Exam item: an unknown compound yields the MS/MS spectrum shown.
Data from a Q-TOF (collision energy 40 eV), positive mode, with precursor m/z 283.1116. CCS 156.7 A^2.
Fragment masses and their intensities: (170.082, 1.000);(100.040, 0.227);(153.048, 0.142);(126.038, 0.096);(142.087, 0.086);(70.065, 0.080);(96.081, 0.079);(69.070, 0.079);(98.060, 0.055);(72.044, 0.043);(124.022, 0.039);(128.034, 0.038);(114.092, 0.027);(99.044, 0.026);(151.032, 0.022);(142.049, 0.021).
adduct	[M+H]+
formula	C13H18N2O3S
smiles	Cc1csc(C2CN(C3CC(C)OC3=O)CCO2)n1
name	5-methyl-3-[2-(4-methyl-1,3-thiazol-2-yl)morpholin-4-yl]oxolan-2-one
